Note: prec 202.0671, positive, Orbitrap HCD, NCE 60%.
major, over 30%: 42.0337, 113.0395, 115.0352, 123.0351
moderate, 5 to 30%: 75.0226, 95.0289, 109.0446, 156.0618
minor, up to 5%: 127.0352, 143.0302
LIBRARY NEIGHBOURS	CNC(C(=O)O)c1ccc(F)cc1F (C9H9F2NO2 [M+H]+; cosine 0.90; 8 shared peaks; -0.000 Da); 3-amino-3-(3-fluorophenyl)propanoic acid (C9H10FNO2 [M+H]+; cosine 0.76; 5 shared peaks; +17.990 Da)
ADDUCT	[M+H]+
FORMULA	C9H9F2NO2
PRECURSOR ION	C9H10F2NO2+
FRAGMENTS	156.0618 C8H8F2N+; 143.0302 C7H5F2O+; 115.0352 C6H5F2+; 109.0446 C7H6F+; 95.0289 C6H4F+; 75.0226 C6H3+; 42.0337 C2H4N+
NAME	2-(2,5-difluorophenyl)-2-(methylamino)acetic acid
SMILES	CNC(C(=O)O)c1cc(F)ccc1F
